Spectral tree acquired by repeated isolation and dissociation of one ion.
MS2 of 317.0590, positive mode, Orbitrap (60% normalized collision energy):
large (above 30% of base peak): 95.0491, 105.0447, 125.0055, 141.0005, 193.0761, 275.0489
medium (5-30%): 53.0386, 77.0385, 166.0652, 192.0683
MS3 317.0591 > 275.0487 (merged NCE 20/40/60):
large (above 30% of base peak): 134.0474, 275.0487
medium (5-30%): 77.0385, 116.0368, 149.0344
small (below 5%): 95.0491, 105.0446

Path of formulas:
C15H13N2O4S+ -(C2H2O)-> C13H11N2O3S+
adduct	[M+H]+
formula	C15H12N2O4S
smiles	COC(=O)c1ccc2c(ccn2S(=O)(=O)c2ccccc2)n1
